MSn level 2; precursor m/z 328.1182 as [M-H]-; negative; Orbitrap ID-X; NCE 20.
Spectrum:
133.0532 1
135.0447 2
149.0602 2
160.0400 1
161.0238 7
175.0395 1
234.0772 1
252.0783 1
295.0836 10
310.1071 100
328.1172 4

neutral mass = 329.1263
precursor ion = C18H18NO5-
formula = C18H19NO5
class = Phenylpropanoids and polyketides > Cinnamic acids and derivatives > Hydroxycinnamic acids and derivatives
groups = amide; phenol; alcohol; methoxy; benzene ring
smiles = COc1cc(C=CC(=O)NCC(O)c2ccc(O)cc2)ccc1O
name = N-Feruloyloctopamine
reported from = Solanum melongena, Caroxylon tetrandrum, among others
